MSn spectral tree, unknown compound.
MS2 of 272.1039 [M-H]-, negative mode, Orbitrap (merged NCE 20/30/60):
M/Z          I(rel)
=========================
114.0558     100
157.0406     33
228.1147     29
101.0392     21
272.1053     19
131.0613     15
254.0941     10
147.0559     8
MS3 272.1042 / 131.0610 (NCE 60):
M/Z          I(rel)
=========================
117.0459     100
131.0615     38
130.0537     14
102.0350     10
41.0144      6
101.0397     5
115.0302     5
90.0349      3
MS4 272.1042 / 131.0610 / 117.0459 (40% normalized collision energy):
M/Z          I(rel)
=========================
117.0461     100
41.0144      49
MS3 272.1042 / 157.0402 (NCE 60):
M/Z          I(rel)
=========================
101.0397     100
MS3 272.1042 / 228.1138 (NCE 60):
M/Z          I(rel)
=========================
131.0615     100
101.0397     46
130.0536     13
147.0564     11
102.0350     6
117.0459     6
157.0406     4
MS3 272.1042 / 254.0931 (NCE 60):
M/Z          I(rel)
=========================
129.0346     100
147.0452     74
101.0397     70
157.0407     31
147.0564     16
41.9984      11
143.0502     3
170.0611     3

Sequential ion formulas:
C14H14N3O3-, minus C6H7NO3 gives C8H7N2-, minus CH2 gives C7H5N2-
C14H14N3O3-, minus C5H9NO2 gives C9H5N2O-
C14H14N3O3-, minus CO2 gives C13H14N3O-
C14H14N3O3-, minus H2O gives C14H12N3O2-
Question: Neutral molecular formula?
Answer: C14H15N3O3
Question: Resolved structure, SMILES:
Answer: O=C(O)C1CCCN1C(=O)Cc1[nH]nc2ccccc12
